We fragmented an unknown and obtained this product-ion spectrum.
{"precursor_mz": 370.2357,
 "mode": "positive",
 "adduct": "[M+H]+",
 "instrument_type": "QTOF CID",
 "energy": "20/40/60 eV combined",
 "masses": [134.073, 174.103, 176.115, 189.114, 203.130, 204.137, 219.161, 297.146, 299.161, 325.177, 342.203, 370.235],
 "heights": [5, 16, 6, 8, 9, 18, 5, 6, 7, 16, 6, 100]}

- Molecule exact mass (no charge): 369.2277
- What's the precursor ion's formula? C19H28N7O+
- For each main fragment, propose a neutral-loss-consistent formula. 325.177 C17H21N6O+; 203.130 C11H15N4+; 174.103 C10H12N3+
- Ion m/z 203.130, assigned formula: C11H15N4+
- Which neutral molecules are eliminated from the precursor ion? C2H7N (dimethylamine or ethylamine) to 325.177
- Elemental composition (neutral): C19H27N7O
- how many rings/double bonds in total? 10
- Key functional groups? amide; tertiary amine; pyrrolidine; pyrazole; pyrimidine
- What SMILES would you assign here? Cc1nc(C(=O)N2CCn3nccc3C2)nc(N2CCC(N(C)C)C2)c1C
